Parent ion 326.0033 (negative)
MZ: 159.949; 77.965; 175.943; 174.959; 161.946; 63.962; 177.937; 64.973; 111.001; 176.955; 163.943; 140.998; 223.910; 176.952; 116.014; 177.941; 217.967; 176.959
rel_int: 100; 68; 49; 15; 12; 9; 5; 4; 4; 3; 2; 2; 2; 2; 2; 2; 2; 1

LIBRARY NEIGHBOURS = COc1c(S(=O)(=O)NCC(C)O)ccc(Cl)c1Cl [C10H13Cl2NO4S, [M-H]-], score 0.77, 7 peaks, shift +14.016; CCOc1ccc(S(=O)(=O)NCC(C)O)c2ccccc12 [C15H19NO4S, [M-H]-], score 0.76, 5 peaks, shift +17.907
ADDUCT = [M-H]-
NEUTRAL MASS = 327.0099
CANDIDATE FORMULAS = C11H15Cl2NO4S (+2.1 ppm), C16H7FNO4P (+2.8 ppm), C8H12ClFN5O2PS (-4.9 ppm), C11H12Cl2FNO5 (+8.9 ppm); 92 CHNOPSFCl formulas within 10 ppm
FORMULA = C11H15Cl2NO4S
FRAGMENTS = 111.001 C6H4Cl-, 77.965 NO2S-, 63.962 O2S-
SMILES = CCC(CO)NS(=O)(=O)c1ccc(Cl)c(Cl)c1OC
INSTRUMENT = Bruker timsTOF Pro 2
COLLISION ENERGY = 60 eV
CCS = 166.4
